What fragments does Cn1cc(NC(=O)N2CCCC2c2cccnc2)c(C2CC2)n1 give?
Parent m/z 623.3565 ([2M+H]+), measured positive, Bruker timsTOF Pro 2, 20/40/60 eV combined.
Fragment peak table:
dominant [30-100%] | 312.182 [C17H22N5O+]
intermediate [5-30%] | 149.108 [C9H13N2+]	164.083 [C8H10N3O+]
minor [0-5%] | 132.082 [C9H10N+]	175.088 [C10H11N2O+]
